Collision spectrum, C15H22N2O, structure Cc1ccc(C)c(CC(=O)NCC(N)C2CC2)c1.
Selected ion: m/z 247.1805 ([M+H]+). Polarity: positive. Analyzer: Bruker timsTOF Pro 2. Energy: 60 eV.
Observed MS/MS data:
# m/z, I(rel) (%)
67.055, 7
77.039, 19
91.055, 100
103.055, 14
104.063, 32
115.054, 7
117.071, 21
119.086, 70
CCS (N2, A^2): 163.8
